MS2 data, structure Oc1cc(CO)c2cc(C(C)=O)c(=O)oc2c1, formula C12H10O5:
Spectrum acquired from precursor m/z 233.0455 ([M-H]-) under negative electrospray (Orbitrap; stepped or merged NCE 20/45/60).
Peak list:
>30%: 233.045 [C12H9O5-]
5-30%: 133.029 [C8H5O2-] 161.024 [C9H5O3-] 203.034 [C11H7O4-]
<5%: 83.013 135.045 [C8H7O2-] 147.045 [C9H7O2-] 159.044 [C10H7O2-]
